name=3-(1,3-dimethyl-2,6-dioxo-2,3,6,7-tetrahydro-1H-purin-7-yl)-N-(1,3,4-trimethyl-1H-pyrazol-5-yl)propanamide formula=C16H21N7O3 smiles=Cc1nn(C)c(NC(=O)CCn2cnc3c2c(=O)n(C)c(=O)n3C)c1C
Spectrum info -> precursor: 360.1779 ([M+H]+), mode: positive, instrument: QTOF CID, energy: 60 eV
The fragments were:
data <- data.frame(mz = c(81.046, 95.061, 96.056, 108.056, 109.040, 109.076, 110.073, 111.080, 123.056, 124.052, 126.103, 127.087, 136.051, 137.083, 181.073, 193.073),
  intensity = c(15, 12, 8, 8, 9, 10, 11, 19, 35, 24, 100, 7, 6, 13, 43, 20))
